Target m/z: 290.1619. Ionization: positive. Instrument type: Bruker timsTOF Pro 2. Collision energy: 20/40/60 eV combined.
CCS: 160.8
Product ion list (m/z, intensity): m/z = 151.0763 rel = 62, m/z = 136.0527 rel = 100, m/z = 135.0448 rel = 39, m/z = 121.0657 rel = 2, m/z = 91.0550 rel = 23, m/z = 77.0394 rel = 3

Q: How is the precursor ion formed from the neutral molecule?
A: [M+H]+
Q: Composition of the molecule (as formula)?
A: C14H19N5O2
Q: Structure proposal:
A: COc1cccc(Cn2nnnc2N(C)C2CC2)c1OC
Q: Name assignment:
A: N-cyclopropyl-1-[(2,3-dimethoxyphenyl)methyl]-N-methyl-1H-1,2,3,4-tetrazol-5-amine
